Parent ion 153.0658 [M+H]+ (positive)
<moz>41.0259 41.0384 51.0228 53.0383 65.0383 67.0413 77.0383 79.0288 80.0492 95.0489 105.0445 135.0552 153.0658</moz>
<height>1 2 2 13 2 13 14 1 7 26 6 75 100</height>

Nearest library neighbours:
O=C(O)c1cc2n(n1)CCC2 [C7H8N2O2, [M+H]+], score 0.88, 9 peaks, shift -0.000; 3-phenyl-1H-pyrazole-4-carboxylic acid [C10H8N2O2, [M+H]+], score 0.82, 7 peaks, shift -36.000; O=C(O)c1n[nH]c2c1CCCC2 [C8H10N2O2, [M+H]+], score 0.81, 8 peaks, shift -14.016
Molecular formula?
C7H8N2O2
Which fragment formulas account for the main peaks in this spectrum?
135.0552 C7H7N2O+; 105.0445 C6H5N2+
What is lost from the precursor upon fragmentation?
H2O (water) to 135.0552
Annotation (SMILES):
O=C(O)c1n[nH]c2c1CCC2
Instrument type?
Orbitrap ID-X
Energy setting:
NCE 45%
